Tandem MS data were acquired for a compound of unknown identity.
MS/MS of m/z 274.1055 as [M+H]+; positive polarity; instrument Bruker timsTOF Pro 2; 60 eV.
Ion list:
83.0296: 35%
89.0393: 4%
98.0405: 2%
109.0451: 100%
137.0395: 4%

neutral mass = 273.0977
precursor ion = C13H15F3NO2+
formula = C13H14F3NO2
smiles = Cc1c(F)cccc1C(=O)N1CCC(O)(C(F)F)C1
